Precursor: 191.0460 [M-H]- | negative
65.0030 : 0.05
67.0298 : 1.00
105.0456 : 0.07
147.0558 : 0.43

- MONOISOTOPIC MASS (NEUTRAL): 192.0535
- Molecular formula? C9H8N2O3
- SMILES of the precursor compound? O=C(O)c1ccc(Cn2cccn2)o1
- Which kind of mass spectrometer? Orbitrap ID-X, MSn scans merged into one pseudo-MS2
- CE: NCE 15/20/40/60 merged
